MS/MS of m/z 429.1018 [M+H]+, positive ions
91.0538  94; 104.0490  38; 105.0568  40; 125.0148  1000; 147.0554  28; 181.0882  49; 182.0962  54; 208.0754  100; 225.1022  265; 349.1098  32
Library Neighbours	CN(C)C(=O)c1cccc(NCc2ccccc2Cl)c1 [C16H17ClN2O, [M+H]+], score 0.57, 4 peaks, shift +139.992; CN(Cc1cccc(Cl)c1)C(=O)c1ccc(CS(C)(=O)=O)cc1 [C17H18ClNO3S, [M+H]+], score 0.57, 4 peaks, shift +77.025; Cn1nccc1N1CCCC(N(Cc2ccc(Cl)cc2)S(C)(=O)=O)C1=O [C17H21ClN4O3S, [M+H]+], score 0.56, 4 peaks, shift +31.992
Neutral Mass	428.0961
Formula	C22H21ClN2O3S
Fragments	225.1022 C14H13N2O+; 208.0754 C14H10NO+; 182.0962 C13H12N+; 125.0148 C7H6Cl+; 91.0538 C7H7+
Diagnostic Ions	125.0148 = chlorobenzyl; 91.0538 = benzyl/tropylium
Smiles	CS(=O)(=O)N(Cc1ccc(C(=O)NCc2ccccc2Cl)cc1)c1ccccc1
Name	N-(2-chlorobenzyl)-4-{[(methylsulfonyl)anilino]methyl}benzamide
Instrument	Orbitrap ID-X
Collision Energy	NCE 60%
